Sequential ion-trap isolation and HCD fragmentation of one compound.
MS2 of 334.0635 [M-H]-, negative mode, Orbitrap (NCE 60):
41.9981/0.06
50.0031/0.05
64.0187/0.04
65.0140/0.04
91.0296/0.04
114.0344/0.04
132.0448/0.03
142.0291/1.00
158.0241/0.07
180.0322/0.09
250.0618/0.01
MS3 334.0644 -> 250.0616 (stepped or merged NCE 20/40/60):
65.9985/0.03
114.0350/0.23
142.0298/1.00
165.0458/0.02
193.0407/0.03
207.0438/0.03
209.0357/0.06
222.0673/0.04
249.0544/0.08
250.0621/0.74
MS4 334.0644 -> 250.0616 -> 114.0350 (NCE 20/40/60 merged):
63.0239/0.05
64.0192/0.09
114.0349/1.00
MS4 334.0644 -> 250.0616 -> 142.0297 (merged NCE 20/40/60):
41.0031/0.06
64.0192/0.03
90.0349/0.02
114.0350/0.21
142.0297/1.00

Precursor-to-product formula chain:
C15H10F2N3O4- -(CH2F2O2)-> C14H8N3O2- -(C6H4N2O2)-> C8H4N-
C15H10F2N3O4- -(CH2F2O2)-> C14H8N3O2- -(C5H4N2O)-> C9H4NO-
Q: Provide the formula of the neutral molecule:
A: C15H11F2N3O4
Q: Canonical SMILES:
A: c12cc(NC(=O)c3cnn(C)c3C(F)F)ccc1oc(C(=O)O)c2
Q: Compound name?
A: 5-[5-(difluoromethyl)-1-methyl-1H-pyrazole-4-amido]-1-benzofuran-2-carboxylic acid
